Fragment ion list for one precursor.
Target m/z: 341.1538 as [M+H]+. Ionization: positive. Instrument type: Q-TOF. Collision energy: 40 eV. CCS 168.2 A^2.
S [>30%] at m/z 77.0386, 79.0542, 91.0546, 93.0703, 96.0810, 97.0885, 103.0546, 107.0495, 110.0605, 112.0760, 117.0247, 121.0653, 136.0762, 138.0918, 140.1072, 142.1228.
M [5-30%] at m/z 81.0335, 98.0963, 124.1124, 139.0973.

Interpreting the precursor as [M+H]+ gives M = 341.1538 - 1.0073, i.e. 340.1465 Da.
Within 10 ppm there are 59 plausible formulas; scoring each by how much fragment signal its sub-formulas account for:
C15H22FN4O2P +0.2 ppm, 88%
C14H18F2N6O2 +1.7 ppm, 88%
C16H24N2O4S +2.5 ppm, 96%
C14H21FN6OS -4.8 ppm, 96%
C17H17FN6O +5.1 ppm, 88%
Equal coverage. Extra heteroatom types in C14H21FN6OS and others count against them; C16H24N2O4S stands (+2.5 ppm, RDBE 6).
Top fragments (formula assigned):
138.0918 C8H12NO+, loss of C8H13NO3S
136.0762 C8H10NO+, loss of C8H15NO3S
121.0653 C8H9O+, loss of C8H16N2O3S
117.0247 C4H7NOS+, loss of C12H18NO3
103.0546 C8H7+, loss of C8H18N2O4S
93.0703 C7H9+, loss of C9H16N2O4S
77.0386 C6H5+, loss of C10H20N2O4S
Output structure O=S(=O)(N1CCCC1c1ccco1)N1CCCOC2CCCC21, formula C16H24N2O4S.
